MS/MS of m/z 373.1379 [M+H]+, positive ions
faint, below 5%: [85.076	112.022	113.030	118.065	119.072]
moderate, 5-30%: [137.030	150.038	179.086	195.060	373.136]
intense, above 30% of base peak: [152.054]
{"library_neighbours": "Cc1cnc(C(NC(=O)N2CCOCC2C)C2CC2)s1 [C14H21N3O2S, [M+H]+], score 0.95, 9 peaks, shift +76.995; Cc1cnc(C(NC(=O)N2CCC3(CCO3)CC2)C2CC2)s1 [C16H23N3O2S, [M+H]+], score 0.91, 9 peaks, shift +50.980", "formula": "C15H24N4O3S2", "smiles": "Cc1csc(C(NC(=O)N2CCN(S(C)(=O)=O)C(C)C2)C2CC2)n1", "instrument": "Bruker timsTOF Pro 2", "collision_energy": "stepped 20/40/60 eV", "ccs": "177.7"}
